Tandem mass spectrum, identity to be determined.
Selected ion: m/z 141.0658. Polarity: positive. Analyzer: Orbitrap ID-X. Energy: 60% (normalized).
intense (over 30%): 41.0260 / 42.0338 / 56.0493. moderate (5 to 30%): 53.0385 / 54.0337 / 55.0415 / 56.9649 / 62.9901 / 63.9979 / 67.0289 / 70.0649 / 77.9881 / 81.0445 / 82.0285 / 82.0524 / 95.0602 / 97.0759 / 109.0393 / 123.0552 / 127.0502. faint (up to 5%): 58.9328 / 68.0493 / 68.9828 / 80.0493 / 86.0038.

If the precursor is [M+H]+, then M = 141.0658 - 1.0073 = 140.0585 Da.
A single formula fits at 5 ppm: C6H8N2O2 (-0.4 ppm; RDBE 4).
Given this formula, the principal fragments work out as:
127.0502 C5H7N2O2+, loss of CH2
123.0552 C6H7N2O+, loss of water (H2O)
109.0393 C5H5N2O+, loss of CH4O
97.0759 C5H9N2+, loss of carbon dioxide (CO2)
95.0602 C5H7N2+, loss of formic acid (or H2O + CO) (CH2O2)
82.0524 C4H6N2+, loss of C2H3O2
81.0445 C4H5N2+, loss of C2H4O2
80.0493 C5H6N+, loss of CH3NO2
67.0289 C3H3N2+, loss of C3H6O2
Verdict: 1,3-Dimethyl-1H-pyrazole-5-carboxylic acid, formula C6H8N2O2, SMILES Cc1cc(C(=O)O)n(C)n1.
